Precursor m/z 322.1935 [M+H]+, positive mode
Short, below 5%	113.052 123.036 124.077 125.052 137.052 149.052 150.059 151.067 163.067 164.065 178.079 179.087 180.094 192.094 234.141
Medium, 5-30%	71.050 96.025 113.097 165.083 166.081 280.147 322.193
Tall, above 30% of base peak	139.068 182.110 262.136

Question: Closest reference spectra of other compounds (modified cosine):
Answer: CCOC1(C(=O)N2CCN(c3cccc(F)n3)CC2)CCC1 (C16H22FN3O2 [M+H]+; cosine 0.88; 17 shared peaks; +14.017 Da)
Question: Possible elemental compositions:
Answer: C14H25F2N3O3 (-0.5 ppm), C10H24FN9S (+0.9 ppm), C16H29ClFNO2 (-2.7 ppm), C17H24FN3O2 (+3.0 ppm), C12H27N5O3S (+8.6 ppm); 19 CHNOPSFCl formulas within 10 ppm
Question: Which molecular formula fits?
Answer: C17H24FN3O2
Question: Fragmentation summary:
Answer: 280.147 C14H19FN3O2+, 262.136 C14H17FN3O+, 182.110 C9H13FN3+, 165.083 C9H10FN2+, 139.068 C7H8FN2+
Question: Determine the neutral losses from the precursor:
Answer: C3H6 (propene) to 280.147
Question: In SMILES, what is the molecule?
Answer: CC(C)OC1(C(=O)N2CCN(c3cccc(F)n3)CC2)CCC1
Question: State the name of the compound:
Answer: 1-(6-fluoropyridin-2-yl)-4-[1-(propan-2-yloxy)cyclobutanecarbonyl]piperazine
Question: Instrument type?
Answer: Bruker timsTOF Pro 2
Question: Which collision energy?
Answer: 20/40/60 eV combined
Question: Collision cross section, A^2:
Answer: 175.7
